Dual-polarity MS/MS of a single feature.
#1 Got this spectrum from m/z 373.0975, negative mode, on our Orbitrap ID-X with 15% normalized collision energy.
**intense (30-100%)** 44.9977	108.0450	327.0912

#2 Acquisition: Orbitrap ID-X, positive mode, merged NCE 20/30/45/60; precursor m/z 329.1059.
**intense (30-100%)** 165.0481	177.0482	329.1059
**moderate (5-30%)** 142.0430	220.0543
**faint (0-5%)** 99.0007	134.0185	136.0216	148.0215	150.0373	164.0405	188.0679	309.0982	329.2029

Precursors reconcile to 328.0993 from 373.0975 as [M+HCOO]-; 328.0986 from 329.1059 as [M+H]+.
Formula:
C16H16N4O2S
Which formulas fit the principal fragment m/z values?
from the [M+HCOO]- precursor, 327.0912 C16H15N4O2S-, 108.0450 C6H6NO-
Give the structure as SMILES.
Cn1nc(-c2cccs2)cc1CNC(=O)c1cc(C2CC2)on1
